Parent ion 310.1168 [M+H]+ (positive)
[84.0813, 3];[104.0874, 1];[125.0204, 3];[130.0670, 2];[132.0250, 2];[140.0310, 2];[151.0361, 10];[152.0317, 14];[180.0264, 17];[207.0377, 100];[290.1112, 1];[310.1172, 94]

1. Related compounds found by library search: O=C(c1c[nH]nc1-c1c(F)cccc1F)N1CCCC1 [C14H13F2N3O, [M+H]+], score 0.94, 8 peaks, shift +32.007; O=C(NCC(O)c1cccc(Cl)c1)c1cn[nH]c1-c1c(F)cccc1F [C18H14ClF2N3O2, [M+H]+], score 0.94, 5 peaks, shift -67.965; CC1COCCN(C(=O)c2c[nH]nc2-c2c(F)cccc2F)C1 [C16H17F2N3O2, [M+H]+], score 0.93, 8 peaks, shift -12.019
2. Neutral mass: 309.1089
3. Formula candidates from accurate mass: C15H14F3N3O (+2.0 ppm), C12H16ClN7O (-3.1 ppm), C17H15N3O3 (-5.9 ppm), C10H20F4NO3P (-7.0 ppm), C12H15N5O5 (+7.1 ppm); 41 CHNOPSFCl formulas within 10 ppm
4. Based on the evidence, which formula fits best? C15H14F3N3O
5. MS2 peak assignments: 207.0377 C10H5F2N2O+
6. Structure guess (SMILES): FCC1CCCN1C(=O)c1c[nH]nc1-c1c(F)cccc1F
7. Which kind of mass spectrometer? Bruker timsTOF Pro 2
8. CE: stepped 20/40/60 eV
9. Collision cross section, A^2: 162.6
